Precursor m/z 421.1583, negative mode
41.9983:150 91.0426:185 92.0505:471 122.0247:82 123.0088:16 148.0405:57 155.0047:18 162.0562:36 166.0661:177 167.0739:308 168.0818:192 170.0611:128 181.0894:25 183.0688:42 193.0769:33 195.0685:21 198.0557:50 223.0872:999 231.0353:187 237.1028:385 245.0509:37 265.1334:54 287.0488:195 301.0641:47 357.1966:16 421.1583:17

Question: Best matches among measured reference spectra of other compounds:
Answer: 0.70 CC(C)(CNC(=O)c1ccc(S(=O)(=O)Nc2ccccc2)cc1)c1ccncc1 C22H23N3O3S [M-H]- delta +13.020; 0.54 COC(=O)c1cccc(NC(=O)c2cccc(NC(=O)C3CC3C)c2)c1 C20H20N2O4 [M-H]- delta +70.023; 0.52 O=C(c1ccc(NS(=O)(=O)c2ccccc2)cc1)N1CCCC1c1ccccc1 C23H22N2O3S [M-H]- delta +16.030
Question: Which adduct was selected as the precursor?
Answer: [M-H]-
Question: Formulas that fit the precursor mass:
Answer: C27H22F4 (-0.4 ppm), C21H24F2N2O5 (+0.6 ppm), C11H31ClN8O3S2 (+1.6 ppm), C24H26N2O3S (-2.0 ppm), C10H28Cl2N10O4 (-3.9 ppm); 88 CHNOPSFCl formulas within 5 ppm
Question: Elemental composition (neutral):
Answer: C24H26N2O3S
Question: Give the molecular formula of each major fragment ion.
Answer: 301.0641 C15H13N2O3S-, 287.0488 C14H11N2O3S-, 245.0509 C13H11NO2S-, 231.0353 C12H9NO2S-, 168.0818 C12H10N-, 92.0505 C6H6N-, 91.0426 C6H5N-, 41.9983 CNO-
Question: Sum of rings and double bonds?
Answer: 13
Question: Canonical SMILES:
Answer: CCCCN(Cc1ccccc1)C(=O)c1ccc(S(=O)(=O)Nc2ccccc2)cc1
Question: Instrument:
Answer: Orbitrap ID-X
Question: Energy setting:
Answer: 60% (normalized)
